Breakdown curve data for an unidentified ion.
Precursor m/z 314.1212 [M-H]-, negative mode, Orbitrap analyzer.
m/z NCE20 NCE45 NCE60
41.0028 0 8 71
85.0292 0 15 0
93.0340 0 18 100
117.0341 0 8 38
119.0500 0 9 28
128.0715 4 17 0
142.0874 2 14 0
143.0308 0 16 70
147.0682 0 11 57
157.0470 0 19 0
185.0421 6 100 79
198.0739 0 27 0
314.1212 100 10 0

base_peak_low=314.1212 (C15H18F2NO4-); base_peak_high=93.0340 (C6H5O-)
Can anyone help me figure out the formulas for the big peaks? 198.0739 C10H10F2NO-, 185.0421 C9H7F2O2-, 157.0470 C8H7F2O-, 142.0874 C7H12NO2-, 128.0715 C6H10NO2-, 119.0500 C8H7O-, 117.0341 C8H5O-, 93.0340 C6H5O-
What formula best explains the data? C15H19F2NO4
Structure, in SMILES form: O=C(O)CCCN1CCOC(c2ccc(OC(F)F)cc2)C1
